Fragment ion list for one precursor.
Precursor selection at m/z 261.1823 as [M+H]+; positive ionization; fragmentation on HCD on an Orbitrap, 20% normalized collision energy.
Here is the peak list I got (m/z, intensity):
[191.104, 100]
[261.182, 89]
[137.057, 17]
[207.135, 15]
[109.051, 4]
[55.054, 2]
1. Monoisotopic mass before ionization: 260.1749
2. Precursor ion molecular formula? C13H21N6+
3. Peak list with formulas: 207.135 C9H15N6+; 191.104 C8H11N6+; 137.057 C4H5N6+
4. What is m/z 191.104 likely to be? C8H11N6+
5. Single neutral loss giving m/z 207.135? C4H6
6. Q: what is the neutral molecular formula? C13H20N6
7. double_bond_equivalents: 7
8. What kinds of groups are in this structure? pyrimidine
9. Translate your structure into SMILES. n1(CC2CC2)nnc2c(NC(CC)CC)ncnc21
